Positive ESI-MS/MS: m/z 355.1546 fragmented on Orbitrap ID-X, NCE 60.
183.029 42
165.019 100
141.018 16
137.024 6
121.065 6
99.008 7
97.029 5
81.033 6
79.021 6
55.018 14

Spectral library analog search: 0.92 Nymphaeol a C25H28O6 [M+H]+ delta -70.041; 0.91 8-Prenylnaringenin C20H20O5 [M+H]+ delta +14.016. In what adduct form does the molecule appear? [M+H]+. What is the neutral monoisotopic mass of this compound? 354.1467. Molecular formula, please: C21H22O5. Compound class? Phenylpropanoids and polyketides > Flavonoids > Flavans. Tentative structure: COc1ccc(C2CC(=O)c3c(cc(O)c(CC=C(C)C)c3O)O2)cc1.
